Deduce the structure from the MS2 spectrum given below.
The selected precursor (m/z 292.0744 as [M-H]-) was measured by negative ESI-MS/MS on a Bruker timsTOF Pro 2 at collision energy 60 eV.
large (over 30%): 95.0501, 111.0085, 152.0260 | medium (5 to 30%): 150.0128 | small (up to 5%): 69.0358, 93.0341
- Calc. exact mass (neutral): 293.0819
- Can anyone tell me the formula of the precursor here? C15H15ClNO3-
- What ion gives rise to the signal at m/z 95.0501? C6H7O-
- Molecular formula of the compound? C15H16ClNO3
- Identify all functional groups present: carboxylic acid; amide; benzene ring; aryl chloride
- Structure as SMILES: O=C(CC1(C(=O)O)CCC1)N1CCc2ccc(Cl)cc21
